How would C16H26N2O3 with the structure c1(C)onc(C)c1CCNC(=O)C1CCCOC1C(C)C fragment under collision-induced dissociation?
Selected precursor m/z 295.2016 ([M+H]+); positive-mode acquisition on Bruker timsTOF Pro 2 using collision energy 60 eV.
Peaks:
ProductMz  Intensity  Annotation
82.0656  1.000  C5H8N+
79.0551  0.112  C6H7+
81.0705  0.092  C6H9+
124.0760  0.072  C7H10NO+
67.0546  0.070  C5H7+
77.0393  0.067  C6H5+
67.0424  0.057  C4H5N+
109.1017  0.046  C8H13+
80.0501  0.041  C5H6N+
91.0550  0.041  C7H7+
71.0499  0.031  C4H7O+
65.0392  0.025  C5H5+
123.0918  0.021  C7H11N2+
